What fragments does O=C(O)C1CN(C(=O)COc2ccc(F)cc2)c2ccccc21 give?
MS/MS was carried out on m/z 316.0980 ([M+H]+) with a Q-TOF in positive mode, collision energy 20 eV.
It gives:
118.0653[24] 125.0401[37] 163.0629[15] 176.0710[75] 205.0740[94] 242.0982[14] 270.0931[17] 316.0985[100]
Collision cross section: 172.1
